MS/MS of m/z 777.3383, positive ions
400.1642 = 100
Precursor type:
[2M+Na]+
Neutral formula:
C22H23N3O3
Assign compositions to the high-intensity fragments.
400.1642 C22H23N3NaO3+
Instrument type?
Bruker timsTOF Pro 2
Collision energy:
20/40/60 eV combined
Collision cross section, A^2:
286.8
